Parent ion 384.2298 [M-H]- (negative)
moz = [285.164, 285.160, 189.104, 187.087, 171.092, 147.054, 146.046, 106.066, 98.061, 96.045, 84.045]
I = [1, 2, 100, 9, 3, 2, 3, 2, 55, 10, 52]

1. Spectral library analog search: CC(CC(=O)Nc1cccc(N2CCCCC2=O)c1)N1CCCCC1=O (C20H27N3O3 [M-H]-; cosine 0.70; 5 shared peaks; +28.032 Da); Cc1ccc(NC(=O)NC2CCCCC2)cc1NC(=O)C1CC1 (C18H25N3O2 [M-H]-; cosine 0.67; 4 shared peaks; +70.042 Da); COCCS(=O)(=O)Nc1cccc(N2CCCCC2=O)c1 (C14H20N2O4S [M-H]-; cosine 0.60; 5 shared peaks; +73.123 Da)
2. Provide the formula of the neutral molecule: C22H31N3O3
3. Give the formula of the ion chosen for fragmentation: C22H30N3O3-
4. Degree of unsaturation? 9
5. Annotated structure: CC(C)CC(C(=O)Nc1cccc(CN2CCCC2=O)c1)N1CCCCC1=O
6. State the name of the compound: 4-methyl-2-(2-oxopiperidin-1-yl)-N-{3-[(2-oxopyrrolidin-1-yl)methyl]phenyl}pentanamide
7. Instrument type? Bruker timsTOF Pro 2
8. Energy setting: 60 eV
9. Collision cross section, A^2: 205.9
